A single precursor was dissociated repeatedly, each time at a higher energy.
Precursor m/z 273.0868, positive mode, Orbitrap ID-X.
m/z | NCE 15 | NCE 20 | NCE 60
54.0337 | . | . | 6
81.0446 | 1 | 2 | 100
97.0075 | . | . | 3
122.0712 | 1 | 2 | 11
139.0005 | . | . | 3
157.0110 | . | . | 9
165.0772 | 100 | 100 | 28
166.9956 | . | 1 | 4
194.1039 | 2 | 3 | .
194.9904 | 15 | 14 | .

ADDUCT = [M+H]+
FRAGMENTS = 165.0772 C7H9N4O+; 122.0712 C6H8N3+
FORMULA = C9H13ClN6O2
CLASS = Diazines / Pyrimidines and pyrimidine derivatives
NAME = Nimustine
SMILES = Cc1ncc(CNC(=O)N(CCCl)N=O)c(N)n1
